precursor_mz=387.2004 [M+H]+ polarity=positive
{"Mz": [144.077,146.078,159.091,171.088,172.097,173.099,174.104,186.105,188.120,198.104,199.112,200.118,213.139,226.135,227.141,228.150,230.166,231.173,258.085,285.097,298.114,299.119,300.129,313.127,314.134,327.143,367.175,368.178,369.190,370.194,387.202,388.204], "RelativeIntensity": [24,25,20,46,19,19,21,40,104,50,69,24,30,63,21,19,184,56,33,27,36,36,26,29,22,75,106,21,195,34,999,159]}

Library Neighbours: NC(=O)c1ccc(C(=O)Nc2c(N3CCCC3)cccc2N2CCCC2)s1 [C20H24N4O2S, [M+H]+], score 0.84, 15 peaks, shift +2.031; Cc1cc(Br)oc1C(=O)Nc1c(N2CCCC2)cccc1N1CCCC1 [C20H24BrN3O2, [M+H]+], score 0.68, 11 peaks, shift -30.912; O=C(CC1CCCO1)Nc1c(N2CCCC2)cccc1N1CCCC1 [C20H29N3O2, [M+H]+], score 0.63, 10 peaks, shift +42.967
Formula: C21H24F2N4O
Precursor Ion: C21H25F2N4O+
Fragments: 369.190 C21H23F2N4+; 327.143 C18H17F2N4+; 298.114 C17H14F2N3+; 258.085 C14H10F2N3+
Name: N-[2,6-bis(pyrrolidin-1-yl)phenyl]-6-(difluoromethyl)pyridine-3-carboxamide
Smiles: O=C(Nc1c(N2CCCC2)cccc1N1CCCC1)c1ccc(C(F)F)nc1
Instrument: Bruker timsTOF Pro 2
Collision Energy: stepped 20/40/60 eV
Ccs: 193.2
